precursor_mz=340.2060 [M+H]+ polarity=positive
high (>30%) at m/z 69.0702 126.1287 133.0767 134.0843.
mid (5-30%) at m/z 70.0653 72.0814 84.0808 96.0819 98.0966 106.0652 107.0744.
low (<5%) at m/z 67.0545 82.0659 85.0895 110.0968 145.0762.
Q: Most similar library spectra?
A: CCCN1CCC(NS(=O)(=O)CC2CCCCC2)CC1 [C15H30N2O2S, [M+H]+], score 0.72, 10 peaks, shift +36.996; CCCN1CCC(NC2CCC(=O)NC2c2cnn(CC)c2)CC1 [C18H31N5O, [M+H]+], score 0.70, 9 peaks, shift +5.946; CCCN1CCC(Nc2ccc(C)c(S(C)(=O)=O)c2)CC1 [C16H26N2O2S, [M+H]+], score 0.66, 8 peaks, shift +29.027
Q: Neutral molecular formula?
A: C17H29N3O2S
Q: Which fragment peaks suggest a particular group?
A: 84.0808 = tetrahydropyridinium (piperidine type)
Q: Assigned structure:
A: CCCS(=O)(=O)Nc1cccc(NC2CCN(CC)C(C)C2)c1
Q: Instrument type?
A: Bruker timsTOF Pro 2
Q: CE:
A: 60 eV
Q: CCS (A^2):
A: 178.1
